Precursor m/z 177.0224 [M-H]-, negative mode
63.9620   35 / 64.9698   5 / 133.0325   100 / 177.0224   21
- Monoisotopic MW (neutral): 178.0300
- Which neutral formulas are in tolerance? C9H7ClN2 (-0.6 ppm), C6H10O4S (-1.7 ppm), C4H4F2N4O2 (-3.1 ppm), C7H3FN4O (+3.3 ppm)
- Based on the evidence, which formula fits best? C6H10O4S
- Resolved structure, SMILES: O=S1(=O)CCCC(C(=O)O)C1
- Which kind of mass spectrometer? Orbitrap ID-X
- Energy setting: 20% (normalized)
